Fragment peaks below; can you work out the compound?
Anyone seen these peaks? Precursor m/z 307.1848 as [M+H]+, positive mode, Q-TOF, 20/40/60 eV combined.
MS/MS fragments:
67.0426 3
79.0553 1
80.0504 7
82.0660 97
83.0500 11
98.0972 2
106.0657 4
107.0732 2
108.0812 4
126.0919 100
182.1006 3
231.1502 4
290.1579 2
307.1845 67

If [M+H]+ is correct, the neutral compound is 307.1848 - 1.0073 = 306.1775 Da.
20 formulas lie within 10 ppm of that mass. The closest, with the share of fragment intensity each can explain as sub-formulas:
C17H26N2OS +3.1 ppm, 100%
C9H22N8O4 +3.7 ppm, 96%
C14H24F2N2O3 +6.6 ppm, 96%
C14H22N6O2 -9.5 ppm, 98%
Evidence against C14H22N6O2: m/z 182.1006 is matched only by C10H16NS+ from C17H26N2OS.
With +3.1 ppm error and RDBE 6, C17H26N2OS fits the fragments better than the alternatives.
What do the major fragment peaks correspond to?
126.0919 C7H12NO+, loss of C10H15NS
106.0657 C7H8N+, loss of C10H19NOS
83.0500 C5H7O+, loss of C12H20N2S
82.0660 C5H8N+, loss of C12H19NOS
80.0504 C5H6N+, loss of C12H21NOS
Answer: C17H26N2OS, CC(C)SCc1cccc(NC(=O)CC2CCNCC2)c1
